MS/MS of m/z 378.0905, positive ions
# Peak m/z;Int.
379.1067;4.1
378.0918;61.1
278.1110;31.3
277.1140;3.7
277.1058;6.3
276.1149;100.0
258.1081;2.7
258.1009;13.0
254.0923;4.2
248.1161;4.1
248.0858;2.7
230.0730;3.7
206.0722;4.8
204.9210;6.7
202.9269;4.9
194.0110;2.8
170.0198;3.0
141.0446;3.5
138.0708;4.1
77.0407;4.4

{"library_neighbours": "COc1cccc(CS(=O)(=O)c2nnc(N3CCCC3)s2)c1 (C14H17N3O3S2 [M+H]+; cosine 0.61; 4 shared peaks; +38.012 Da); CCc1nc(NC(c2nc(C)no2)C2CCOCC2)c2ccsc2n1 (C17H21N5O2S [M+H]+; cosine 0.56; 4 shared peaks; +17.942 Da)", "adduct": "[M+Na]+", "formula": "C17H22ClNO3S", "fragments": "277.1140 C15H19NO2S+; 276.1149 C16H19ClNO+; 258.1009 C14H18ClNNa+; 230.0730 C14H13ClN+; 206.0722 C12H13ClN+; 77.0407 C3H9S+", "smiles": "CS(=O)(=O)CCCC(=O)N1CC2(CCCC2)c2cccc(Cl)c21", "instrument": "Bruker timsTOF Pro 2", "collision_energy": "40 eV", "ccs": "183.8"}
